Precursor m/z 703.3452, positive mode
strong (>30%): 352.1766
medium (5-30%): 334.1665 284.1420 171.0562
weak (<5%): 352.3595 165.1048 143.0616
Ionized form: [2M+H]+. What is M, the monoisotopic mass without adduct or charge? 351.1695. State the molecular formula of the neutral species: C19H21N5O2. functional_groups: amide, alcohol, benzene ring, pyrazole. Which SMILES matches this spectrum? O=C(NC1CC(Cn2cccn2)CC1O)c1cccc(-c2ccn[nH]2)c1. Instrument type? Bruker timsTOF Pro 2. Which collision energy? stepped 20/40/60 eV. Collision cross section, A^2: 274.5.
